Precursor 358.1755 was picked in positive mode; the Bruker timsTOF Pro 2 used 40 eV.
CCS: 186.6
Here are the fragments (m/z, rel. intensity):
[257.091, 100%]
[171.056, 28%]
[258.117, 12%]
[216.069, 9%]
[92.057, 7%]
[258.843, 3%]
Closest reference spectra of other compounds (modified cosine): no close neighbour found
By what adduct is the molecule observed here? [M+H]+
Formula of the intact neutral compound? C19H23N3O4
Predicted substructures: amide, benzene ring, morpholine, pyrazole
Structural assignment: CC1CN(C(=O)c2cn(C)nc2-c2ccc3c(c2)OCCCO3)CCO1
